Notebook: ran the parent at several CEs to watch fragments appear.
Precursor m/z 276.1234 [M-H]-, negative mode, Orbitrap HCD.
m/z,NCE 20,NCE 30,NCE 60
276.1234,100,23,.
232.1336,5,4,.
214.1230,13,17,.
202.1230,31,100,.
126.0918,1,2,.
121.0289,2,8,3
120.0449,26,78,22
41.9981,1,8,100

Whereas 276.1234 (C15H18NO4-) is the most intense fragment under gentle conditions, 41.9981 (CNO-) prevails under harsh ones.
Formula: C15H19NO4
Smiles: O=C(O)c1ccc(C(=O)N2CCCC2CCCO)cc1
